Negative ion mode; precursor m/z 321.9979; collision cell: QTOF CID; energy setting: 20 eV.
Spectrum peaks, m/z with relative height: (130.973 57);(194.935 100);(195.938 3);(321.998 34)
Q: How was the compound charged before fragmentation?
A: [M-H]-
Q: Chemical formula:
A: C11H14ClNO4S2
Q: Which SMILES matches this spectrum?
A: Cc1cc(S(=O)(=O)N2CCC(C)C2C(=O)O)sc1Cl
